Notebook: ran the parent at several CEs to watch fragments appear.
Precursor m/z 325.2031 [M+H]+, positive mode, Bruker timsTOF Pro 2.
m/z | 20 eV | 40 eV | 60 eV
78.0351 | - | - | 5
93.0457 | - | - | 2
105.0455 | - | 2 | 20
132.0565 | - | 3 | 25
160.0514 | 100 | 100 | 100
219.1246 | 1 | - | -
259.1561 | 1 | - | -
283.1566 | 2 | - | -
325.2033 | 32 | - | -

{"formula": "C19H24N4O", "smiles": "Cc1ccn2ncc(C(=O)N(CC3CC4C=CC3C4)C(C)C)c2n1"}
